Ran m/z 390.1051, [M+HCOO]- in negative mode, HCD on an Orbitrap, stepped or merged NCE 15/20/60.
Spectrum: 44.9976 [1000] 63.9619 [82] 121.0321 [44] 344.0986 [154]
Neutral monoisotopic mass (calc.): 345.1069
Parent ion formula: C16H24NO6S2-
Peak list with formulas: 344.0986 C15H22NO4S2-; 63.9619 O2S-
Peak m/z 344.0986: C15H22NO4S2-
Which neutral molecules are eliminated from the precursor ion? CH2O2 (formic acid from the adduct) to 344.0986
MolecularFormula: C15H23NO4S2
From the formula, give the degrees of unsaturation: 5
Notes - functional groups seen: sulfonamide, benzene ring
SMILES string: Cc1cccc(CS(=O)(=O)N2CC(S(=O)(=O)CC(C)C)C2)c1
